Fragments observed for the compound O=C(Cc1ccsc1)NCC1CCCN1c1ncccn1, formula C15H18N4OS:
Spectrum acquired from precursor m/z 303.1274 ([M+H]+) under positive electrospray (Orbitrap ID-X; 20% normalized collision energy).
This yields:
108.0555 = 4%
151.0862 = 3%
162.1025 = 12%
179.1291 = 4%
303.1269 = 100%
